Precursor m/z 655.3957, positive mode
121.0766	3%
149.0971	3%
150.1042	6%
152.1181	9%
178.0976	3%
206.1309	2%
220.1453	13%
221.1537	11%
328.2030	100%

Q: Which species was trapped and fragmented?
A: [2M+H]+
Q: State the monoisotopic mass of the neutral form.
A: 327.1947
Q: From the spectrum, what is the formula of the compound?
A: C19H25N3O2
Q: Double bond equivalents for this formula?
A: 9
Q: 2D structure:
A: CCC(Oc1ccccc1C)C(=O)N1CCCC(c2ncc[nH]2)C1
Q: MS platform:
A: Bruker timsTOF Pro 2
Q: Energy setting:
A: 20/40/60 eV combined
Q: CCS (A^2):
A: 259.6
